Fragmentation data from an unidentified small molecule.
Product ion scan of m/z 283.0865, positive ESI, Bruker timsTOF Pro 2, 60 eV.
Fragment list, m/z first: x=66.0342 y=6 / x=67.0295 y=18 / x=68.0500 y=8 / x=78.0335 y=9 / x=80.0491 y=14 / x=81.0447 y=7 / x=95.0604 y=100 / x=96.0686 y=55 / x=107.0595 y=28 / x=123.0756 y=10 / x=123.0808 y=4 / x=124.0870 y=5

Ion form [M+H]+; neutral M computed as 283.0865 - 1.0073 = 282.0792.
Accurate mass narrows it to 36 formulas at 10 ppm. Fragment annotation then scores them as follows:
C11H14N4O3S +2.0 ppm, 100%
C8H12F2N4O5 +5.8 ppm, 100%
C13H15ClN2O3 +7.5 ppm, 100%
C12H15N2O4P +8.1 ppm, 100%
C13H12F2N2O3 -8.4 ppm, 100%
In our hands C11H14N4O3S and C8H12F2N4O5 covered the product ions equally; we went with C11H14N4O3S (+2.0 ppm, RDBE 7).
Fragment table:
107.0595 C6H7N2+, loss of C5H8N2O3S
95.0604 C5H7N2+, loss of C6H8N2O3S
80.0491 C5H6N+, loss of C6H9N3O3S
78.0335 C5H4N+, loss of C6H11N3O3S
68.0500 C4H6N+, loss of C7H9N3O3S
Fragments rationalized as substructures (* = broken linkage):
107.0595 *c1nc(C)cc(C)n1
Answer: C11H14N4O3S, Cc1cc(C)nc(NS(=O)(=O)c2c(C)noc2C)n1
Some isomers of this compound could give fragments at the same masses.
